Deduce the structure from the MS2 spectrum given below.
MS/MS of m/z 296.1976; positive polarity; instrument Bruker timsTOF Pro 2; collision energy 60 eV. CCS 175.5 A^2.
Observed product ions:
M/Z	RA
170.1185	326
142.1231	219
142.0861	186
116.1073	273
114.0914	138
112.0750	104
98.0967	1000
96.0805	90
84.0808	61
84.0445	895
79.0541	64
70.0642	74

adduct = [M+H]+
neutral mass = 295.1896
formula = C15H25N3O3
groups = amide, morpholine
smiles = CC1CN(C(=O)CCc2nc(C(C)(C)C)no2)CC(C)O1
